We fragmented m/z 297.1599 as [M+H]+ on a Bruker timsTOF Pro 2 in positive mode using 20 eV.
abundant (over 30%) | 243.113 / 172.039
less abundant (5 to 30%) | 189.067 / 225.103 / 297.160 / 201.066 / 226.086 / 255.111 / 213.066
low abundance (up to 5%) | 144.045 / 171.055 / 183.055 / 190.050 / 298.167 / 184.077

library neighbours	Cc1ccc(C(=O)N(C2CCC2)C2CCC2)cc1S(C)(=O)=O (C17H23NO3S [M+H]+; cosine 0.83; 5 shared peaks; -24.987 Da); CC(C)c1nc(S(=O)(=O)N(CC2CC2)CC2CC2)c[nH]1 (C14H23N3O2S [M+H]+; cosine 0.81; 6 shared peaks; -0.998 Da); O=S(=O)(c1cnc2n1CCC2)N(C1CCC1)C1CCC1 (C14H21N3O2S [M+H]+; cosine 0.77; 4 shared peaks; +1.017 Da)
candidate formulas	C18H20N2O2 (+0.5 ppm), C12H22F2N2O4 (-7.2 ppm), C11H25N2O5P (+8.5 ppm); 25 CHNOPSFCl formulas within 10 ppm
formula	C18H20N2O2
fragments	243.113 C14H15N2O2+; 189.067 C10H9N2O2+; 172.039 C10H6NO2+
smiles	O=C(c1cc2ccccc2c(=O)[nH]1)N(CC1CC1)CC1CC1
name	N,N-bis(cyclopropylmethyl)-1-oxo-1,2-dihydroisoquinoline-3-carboxamide
